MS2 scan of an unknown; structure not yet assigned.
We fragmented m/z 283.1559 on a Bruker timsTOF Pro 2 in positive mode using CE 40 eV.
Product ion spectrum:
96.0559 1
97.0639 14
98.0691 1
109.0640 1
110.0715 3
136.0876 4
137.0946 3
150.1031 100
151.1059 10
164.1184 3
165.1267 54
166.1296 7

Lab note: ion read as [M+H]+, so M = 283.1559 - 1.0073 = 282.1486 Da.
formula_candidates=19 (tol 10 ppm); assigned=C16H18N4O; error=+2.0 ppm; rdbe=10
Key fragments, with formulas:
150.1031 C8H12N3+, loss of C8H7NO
136.0876 C7H10N3+, loss of C9H9NO
Fragment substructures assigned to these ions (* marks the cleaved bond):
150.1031 *c1nnc2n1CC(C)(C)CC2
ID: CC1(C)CCc2nnc(COc3ccc(C#N)cc3)n2C1  FORMULA: C16H18N4O
